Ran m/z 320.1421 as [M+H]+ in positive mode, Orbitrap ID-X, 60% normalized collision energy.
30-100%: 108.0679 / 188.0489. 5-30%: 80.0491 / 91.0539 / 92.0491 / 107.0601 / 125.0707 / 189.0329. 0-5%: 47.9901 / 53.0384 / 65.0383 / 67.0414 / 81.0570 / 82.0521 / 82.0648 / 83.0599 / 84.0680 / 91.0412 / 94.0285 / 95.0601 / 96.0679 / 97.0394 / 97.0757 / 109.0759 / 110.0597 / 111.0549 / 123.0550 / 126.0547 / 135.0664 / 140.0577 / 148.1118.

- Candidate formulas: C13H25ClF3NS (0.0 ppm), C16H21N3O2S (-2.0 ppm), C9H24ClFN5O2P (+2.5 ppm), C9H18FN9OS (+2.9 ppm), C12H24ClF2NO4 (-4.3 ppm); 22 CHNOPSFCl formulas within 5 ppm
- Chemical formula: C16H21N3O2S
- Structure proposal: Cc1cc(S(=O)(=O)NC(C)CCc2ccccc2)cnc1N
